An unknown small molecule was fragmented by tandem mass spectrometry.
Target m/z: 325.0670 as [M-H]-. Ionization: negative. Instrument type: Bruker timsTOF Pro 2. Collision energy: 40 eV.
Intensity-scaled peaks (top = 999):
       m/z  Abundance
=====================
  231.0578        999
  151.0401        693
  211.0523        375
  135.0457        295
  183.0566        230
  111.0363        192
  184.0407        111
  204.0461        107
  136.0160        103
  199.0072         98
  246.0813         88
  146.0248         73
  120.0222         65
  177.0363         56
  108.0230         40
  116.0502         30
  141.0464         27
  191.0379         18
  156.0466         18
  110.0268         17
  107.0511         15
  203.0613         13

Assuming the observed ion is [M-H]-, M is 325.0670 + 1.0073 = 326.0743 Da.
85 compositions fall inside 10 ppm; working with C14H15FN2O4S (+1.9 ppm; RDBE 8).
Fragments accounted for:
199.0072 C8H7O4S-, loss of C6H7FN2
135.0457 C8H7O2-, loss of C6H7FN2O2S
111.0363 C5H4FN2-, loss of C9H10O4S
Output: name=N-(5-fluoropyridin-2-yl)-4,5-dimethoxy-2-methylbenzene-1-sulfonamide; formula=C14H15FN2O4S; smiles=COc1cc(C)c(S(=O)(=O)Nc2ccc(F)cn2)cc1OC
